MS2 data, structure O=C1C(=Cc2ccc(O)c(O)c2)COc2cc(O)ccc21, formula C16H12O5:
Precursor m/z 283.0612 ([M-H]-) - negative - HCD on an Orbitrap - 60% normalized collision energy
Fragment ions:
147.045 100 C9H7O2-
91.019 31 C6H3O-
129.035 17 C9H5O-
119.050 11 C8H7O-
133.030 7 C8H5O2-
161.025 7 C9H5O3-
135.009 6 C7H3O3-
146.038 4 C9H6O2-
